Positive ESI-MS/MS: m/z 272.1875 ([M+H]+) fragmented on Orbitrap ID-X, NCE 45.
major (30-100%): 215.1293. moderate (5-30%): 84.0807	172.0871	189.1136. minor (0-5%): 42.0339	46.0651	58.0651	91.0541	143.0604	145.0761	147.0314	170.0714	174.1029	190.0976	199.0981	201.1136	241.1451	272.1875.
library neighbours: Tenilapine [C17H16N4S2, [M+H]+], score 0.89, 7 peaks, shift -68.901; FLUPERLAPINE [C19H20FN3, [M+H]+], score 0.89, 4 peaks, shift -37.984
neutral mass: 271.1797
formula: C15H21N5
fragments: 215.1293 C12H15N4+; 201.1136 C11H13N4+; 189.1136 C10H13N4+; 172.0871 C10H10N3+; 84.0807 C5H10N+
groups: tertiary amine, benzene ring, piperazine, pyrimidine
smiles: n1c(N2CCN(C)CC2)nc(N(C)C)c2ccccc12
